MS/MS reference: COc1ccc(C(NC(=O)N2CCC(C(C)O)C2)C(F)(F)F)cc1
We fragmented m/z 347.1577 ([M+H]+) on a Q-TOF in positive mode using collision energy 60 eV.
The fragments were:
LOW ABUNDANCE, up to 5%	96.038, 91.054
LESS ABUNDANT, 5 to 30%	109.045, 98.097
ABUNDANT, over 30%	139.056, 189.053
CCS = 258.0
